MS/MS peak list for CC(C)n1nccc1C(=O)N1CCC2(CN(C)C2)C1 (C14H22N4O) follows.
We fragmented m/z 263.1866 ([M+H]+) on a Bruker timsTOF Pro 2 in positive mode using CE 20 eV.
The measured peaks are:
strong (>30%): 137.071 263.187
medium (5-30%): 95.024 96.081 110.097 178.098 220.145 221.140
weak (<5%): 190.098 232.145
